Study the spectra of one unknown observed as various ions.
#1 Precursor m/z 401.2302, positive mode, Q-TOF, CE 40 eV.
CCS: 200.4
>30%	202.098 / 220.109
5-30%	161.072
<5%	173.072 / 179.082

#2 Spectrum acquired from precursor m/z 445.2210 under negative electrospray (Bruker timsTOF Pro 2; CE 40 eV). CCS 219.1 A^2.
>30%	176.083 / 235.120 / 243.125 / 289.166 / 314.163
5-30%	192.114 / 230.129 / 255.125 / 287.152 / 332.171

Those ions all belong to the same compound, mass 400.2229 from 401.2302 as [M+H]+; 400.2228 from 445.2210 as [M+HCOO]-.
1. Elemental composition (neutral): C20H28N6O3
2. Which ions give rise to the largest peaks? from the [M+H]+ precursor, 220.109 C11H14N3O2+, 202.098 C11H12N3O+, 179.082 C9H11N2O2+, 161.072 C9H9N2O+
3. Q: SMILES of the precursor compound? CC(=O)NCC1CCn2ncc(C(=O)NC(c3nc(C4CC4)no3)C(C)C)c2C1
